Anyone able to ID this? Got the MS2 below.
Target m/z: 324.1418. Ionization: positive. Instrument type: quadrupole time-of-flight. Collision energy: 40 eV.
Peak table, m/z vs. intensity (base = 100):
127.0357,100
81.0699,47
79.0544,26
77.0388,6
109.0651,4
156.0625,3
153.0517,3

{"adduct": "[M+H]+", "neutral_mass": "323.1333", "precursor_ion": "C17H20F2NO3+", "fragments": "127.0357 C7H5F2+, 81.0699 C6H9+, 79.0544 C6H7+", "formula": "C17H19F2NO3", "rdbe": "8", "groups": "carboxylic acid, amide, benzene ring, aryl fluoride", "smiles": "c1(F)ccc(CN(CCC(=O)O)C(=O)C2CC2C2CC2)cc1F"}
